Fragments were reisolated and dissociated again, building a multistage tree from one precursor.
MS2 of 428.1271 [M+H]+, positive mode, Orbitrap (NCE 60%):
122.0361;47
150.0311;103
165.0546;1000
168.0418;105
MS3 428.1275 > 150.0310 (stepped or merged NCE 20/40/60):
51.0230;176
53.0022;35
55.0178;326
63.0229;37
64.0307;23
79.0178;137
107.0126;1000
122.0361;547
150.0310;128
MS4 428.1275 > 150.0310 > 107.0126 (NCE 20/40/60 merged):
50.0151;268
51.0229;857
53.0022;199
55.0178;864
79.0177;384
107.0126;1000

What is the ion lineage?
C21H22N3O5S+ -(C13H16N3O2S)-> C8H6O3+ -(C2H3O)-> C6H3O2+
formula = C21H21N3O5S
name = N-(4-(6-(ethylsulfonyl)pyridazin-3-yl)phenyl)-2,6-dimethoxybenzamide
smiles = CCS(=O)(=O)c1ccc(-c2ccc(NC(=O)c3c(OC)cccc3OC)cc2)nn1
